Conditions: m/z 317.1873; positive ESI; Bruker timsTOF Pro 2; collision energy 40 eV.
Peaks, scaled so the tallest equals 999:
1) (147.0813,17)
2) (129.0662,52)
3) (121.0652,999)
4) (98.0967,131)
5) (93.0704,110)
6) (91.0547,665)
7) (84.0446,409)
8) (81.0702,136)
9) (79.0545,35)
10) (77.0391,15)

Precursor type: [M+H]+
Major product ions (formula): 121.0652 C8H9O+; 91.0547 C7H7+; 84.0446 C4H6NO+
Formula: C18H24N2O3
How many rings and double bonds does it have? 8
Please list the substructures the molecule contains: amide; lactam; methoxy; benzene ring
Which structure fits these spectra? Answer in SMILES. C1CC(=O)NC1C(=O)NCC1(c2ccccc2OC)CCCC1
Can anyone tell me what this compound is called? N-{[1-(2-methoxyphenyl)cyclopentyl]methyl}-5-oxopyrrolidine-2-carboxamide
